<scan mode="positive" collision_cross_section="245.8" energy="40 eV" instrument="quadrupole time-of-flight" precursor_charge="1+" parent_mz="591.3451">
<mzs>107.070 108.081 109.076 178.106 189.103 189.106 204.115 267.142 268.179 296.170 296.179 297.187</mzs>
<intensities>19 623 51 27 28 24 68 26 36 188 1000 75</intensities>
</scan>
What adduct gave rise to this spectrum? [2M+H]+
Assigned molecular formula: C18H21N3O
What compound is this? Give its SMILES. c1(CN2CCNC(=O)C2c2ccccc2C)cncc(C)c1
